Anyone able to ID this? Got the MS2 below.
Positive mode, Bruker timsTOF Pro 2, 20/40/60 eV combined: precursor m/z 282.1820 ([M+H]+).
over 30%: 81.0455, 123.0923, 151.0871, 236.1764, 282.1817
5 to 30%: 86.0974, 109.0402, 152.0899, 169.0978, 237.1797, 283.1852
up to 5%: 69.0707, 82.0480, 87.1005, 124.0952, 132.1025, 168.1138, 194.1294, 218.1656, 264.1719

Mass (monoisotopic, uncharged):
281.1739
What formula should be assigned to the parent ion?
C14H24N3O3+
Key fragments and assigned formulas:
236.1764 C13H22N3O+; 151.0871 C8H11N2O+; 132.1025 C6H14NO2+; 123.0923 C7H11N2+; 109.0402 C5H5N2O+; 86.0974 C5H12N+; 81.0455 C4H5N2+
Give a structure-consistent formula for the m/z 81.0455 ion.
C4H5N2+
Name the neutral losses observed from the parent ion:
CH2O2 (formic acid (or H2O + CO)) to 236.1764
Is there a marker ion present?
86.0974 = leucine/isoleucine immonium
Deduce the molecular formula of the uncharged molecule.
C14H23N3O3
Note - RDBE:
5
Substructures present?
carboxylic acid; amide; pyrazole
What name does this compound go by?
3-methyl-2-{2-[1-(propan-2-yl)-1H-pyrazol-3-yl]acetamido}pentanoic acid
Propose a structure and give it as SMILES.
CCC(C)C(NC(=O)Cc1ccn(C(C)C)n1)C(=O)O
